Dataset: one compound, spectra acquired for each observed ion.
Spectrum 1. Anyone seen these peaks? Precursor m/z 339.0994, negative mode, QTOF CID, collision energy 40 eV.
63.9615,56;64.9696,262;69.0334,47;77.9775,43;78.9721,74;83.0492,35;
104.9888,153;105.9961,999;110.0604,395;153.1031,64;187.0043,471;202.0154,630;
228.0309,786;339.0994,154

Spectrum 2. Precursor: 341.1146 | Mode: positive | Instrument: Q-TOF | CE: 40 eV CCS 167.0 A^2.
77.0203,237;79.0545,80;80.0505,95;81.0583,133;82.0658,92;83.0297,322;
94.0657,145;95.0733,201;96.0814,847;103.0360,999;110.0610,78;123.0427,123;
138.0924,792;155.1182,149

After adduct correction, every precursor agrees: 340.1067 from 339.0994 as [M-H]-; 340.1073 from 341.1146 as [M+H]+.
Q: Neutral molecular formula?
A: C13H19F3N2O3S
Q: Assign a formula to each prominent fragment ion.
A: from the [M+H]+ precursor, 155.1182 C8H15N2O+; 103.0360 C5H5F2+; 96.0814 C6H10N+; 95.0733 C6H9N+; 77.0203 C3H3F2+
Q: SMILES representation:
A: Cc1noc(C)c1CC(C)NS(=O)(=O)CC1(C(F)(F)F)CC1
